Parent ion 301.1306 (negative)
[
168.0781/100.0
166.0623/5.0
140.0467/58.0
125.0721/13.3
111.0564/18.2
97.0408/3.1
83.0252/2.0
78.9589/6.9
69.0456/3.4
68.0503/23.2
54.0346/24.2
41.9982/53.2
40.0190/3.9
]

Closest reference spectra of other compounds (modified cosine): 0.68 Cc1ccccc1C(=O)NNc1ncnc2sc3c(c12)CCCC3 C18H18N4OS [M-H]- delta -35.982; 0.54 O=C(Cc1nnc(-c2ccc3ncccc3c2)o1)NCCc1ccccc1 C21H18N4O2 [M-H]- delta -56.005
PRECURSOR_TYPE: [M-H]-
Candidate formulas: C15H18N4O3 (0.0 ppm), C13H20F2N4S (+0.7 ppm), C7H20ClFN8O2 (-1.0 ppm), C12H22ClF3N2O (+2.0 ppm); 16 CHNOPSFCl formulas within 5 ppm
Formula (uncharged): C15H18N4O3
What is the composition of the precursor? C15H17N4O3-
Can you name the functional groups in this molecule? methoxy; benzene ring; pyrimidine
Structure, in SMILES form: CCN(N=Cc1ccc(OC)cc1)c1cc(=O)n(C)c(=O)[nH]1
MS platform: Orbitrap ID-X
Which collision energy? NCE 60
